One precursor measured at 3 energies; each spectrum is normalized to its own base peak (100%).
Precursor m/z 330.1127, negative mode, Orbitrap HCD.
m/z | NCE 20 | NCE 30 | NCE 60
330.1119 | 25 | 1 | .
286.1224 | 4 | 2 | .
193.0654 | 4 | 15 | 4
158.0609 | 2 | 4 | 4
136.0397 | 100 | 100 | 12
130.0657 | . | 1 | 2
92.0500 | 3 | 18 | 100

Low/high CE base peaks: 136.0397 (C7H6NO2-) / 92.0500 (C6H6N-).
{"adduct": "[M-H]-", "formula": "C21H17NO3", "smiles": "CC(=CC(=O)Nc1ccccc1C(=O)O)c1ccc2ccccc2c1"}
